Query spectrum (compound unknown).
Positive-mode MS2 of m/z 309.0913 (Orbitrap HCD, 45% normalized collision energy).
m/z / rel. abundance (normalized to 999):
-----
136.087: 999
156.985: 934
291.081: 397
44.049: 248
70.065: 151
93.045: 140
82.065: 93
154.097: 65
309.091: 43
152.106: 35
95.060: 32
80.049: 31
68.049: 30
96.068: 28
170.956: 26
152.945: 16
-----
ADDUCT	[M+H]+
NEUTRAL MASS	308.0840
PRECURSOR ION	C14H15ClFN4O+
FRAGMENTS	291.081 C14H13ClFN4+; 156.985 C7H3ClFO+; 136.087 C7H10N3+; 93.045 C5H5N2+; 44.049 C2H6N+
FORMULA	C14H14ClFN4O
RDBE	9
SMILES	CN(C)c1ccnc(CNC(=O)c2c(F)cccc2Cl)n1
